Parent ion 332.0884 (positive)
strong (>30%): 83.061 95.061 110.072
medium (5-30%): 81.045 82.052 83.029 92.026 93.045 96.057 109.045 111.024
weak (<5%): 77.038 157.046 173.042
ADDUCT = [M+H]+
CANDIDATE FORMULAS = C13H15F2N3O3S (+2.7 ppm), C13H18FN3O2S2 (-4.0 ppm), C10H22ClN3O3S2 (+6.1 ppm); 72 CHNOPSFCl formulas within 10 ppm
FORMULA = C13H15F2N3O3S
DIAGNOSTIC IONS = 77.038 = phenyl
SMILES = Cn1nccc1CNS(=O)(=O)c1ccc(OCC(F)F)cc1
NAME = 4-(2,2-difluoroethoxy)-N-[(1-methyl-1H-pyrazol-5-yl)methyl]benzene-1-sulfonamide
INSTRUMENT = Bruker timsTOF Pro 2
COLLISION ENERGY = 60 eV
CCS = 177.4
